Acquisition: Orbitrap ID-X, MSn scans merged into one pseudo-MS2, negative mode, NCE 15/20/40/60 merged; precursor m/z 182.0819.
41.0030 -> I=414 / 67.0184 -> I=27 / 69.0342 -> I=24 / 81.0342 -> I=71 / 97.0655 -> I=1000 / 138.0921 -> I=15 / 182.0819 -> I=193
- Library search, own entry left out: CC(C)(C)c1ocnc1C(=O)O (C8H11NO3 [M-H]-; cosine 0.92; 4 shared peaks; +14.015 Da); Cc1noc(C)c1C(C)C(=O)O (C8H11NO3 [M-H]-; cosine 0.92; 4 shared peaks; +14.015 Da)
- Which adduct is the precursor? [M-H]-
- Candidate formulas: C7H15F2NS (-0.8 ppm), C9H13NO3 (-2.0 ppm), C4H14ClN5O (+2.7 ppm)
- Formula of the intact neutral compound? C9H13NO3
- Annotate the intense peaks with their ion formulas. 81.0342 C5H5O-, 41.0030 C2HO-
- Candidate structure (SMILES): Cc1onc(C)c1C(CC)C(=O)O
